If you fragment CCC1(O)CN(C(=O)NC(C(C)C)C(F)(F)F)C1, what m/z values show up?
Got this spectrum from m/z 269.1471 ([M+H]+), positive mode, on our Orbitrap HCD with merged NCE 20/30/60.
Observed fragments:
moz: [42.034, 55.054, 57.070, 61.045, 67.054, 68.049, 69.057, 84.081, 102.091, 251.137, 269.147]
ab: [19, 4, 3, 3, 3, 2, 4, 100, 10, 4, 23]
assignment: ["C2H4N+", "C4H7+", "C4H9+", null, "C5H7+", "C4H6N+", "C4H7N+", "C5H10N+", "C5H12NO+", "C11H18F3N2O+", "C11H20F3N2O2+"]
